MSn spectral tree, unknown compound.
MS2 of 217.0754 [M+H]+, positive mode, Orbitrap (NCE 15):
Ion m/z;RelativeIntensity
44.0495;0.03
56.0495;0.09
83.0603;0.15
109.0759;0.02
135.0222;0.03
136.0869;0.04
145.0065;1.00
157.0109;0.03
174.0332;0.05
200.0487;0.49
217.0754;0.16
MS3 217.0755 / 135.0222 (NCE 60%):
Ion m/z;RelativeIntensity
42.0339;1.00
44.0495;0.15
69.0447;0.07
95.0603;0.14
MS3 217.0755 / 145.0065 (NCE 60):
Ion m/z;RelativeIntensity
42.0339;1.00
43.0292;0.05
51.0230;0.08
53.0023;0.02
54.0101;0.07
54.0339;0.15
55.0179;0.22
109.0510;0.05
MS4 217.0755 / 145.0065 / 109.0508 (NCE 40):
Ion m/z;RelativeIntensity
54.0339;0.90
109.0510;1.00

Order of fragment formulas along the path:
C7H13N4O2S+, minus C4H6N2 gives C3H7N2O2S+
C7H13N4O2S+, minus C3H8N2 gives C4H5N2O2S+
Empirical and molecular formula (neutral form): C7H12N4O2S
What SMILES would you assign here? Cn1cc(S(=O)(=O)N2CC(N)C2)cn1
